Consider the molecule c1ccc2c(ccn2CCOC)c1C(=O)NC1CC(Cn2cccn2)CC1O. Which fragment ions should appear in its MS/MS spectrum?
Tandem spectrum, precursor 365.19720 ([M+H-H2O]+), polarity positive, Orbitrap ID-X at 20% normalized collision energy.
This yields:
tall: 69.04433 [C3H5N2+], 147.09128 [C9H11N2+], 365.19586 [C21H25N4O2+]
medium: 202.08646 [C12H12NO2+]
